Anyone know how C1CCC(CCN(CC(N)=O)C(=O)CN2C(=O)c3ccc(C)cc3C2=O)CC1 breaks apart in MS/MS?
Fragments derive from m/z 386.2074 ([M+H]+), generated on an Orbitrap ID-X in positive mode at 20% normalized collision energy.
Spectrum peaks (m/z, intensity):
44.049 (rel. 3); 109.101 (rel. 4) <C8H13+>; 140.143 (rel. 6) <C9H18N+>; 174.055 (rel. 68) <C10H8NO2+>; 202.050 (rel. 24) <C11H8NO3+>
233.092 (rel. 100) <C12H13N2O3+>; 245.092 (rel. 19) <C13H13N2O3+>; 341.186 (rel. 26) <C20H25N2O3+>; 369.181 (rel. 39) <C21H25N2O4+>
